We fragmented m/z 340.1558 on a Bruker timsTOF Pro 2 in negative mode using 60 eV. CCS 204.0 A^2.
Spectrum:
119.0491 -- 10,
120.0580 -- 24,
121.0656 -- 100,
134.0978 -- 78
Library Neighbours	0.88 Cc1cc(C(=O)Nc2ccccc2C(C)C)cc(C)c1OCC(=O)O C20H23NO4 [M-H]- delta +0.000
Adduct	[M-H]-
Formula	C20H23NO4
Fragments	134.0978 C9H12N-, 121.0656 C8H9O-, 120.0580 C8H8O-, 119.0491 C8H7O-
Smiles	CCc1cccc(C)c1NC(=O)c1cc(C)c(OCC(=O)O)c(C)c1
Name	2-{4-[(2-ethyl-6-methylphenyl)carbamoyl]-2,6-dimethylphenoxy}acetic acid
